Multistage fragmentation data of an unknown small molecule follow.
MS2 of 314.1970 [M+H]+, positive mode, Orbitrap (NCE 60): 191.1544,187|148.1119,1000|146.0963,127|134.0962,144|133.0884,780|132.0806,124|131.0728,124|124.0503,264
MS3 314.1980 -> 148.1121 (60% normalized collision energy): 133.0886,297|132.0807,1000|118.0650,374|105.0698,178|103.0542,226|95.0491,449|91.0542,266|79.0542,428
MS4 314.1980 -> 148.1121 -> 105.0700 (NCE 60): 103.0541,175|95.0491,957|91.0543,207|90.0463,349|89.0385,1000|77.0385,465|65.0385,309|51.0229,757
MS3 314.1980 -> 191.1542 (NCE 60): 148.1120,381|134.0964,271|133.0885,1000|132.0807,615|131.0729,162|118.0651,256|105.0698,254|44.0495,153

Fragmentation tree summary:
C17H24N5O+ -(C7H10N4O)-> C10H14N+ -(C2H5N)-> C8H9+
C17H24N5O+ -(C5H5N3O)-> C12H19N2+
- Empirical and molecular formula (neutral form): C17H23N5O
- Annotation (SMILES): Cc1cccc(N2CCN(C(=O)Nc3cnn(C)c3)CC2)c1C
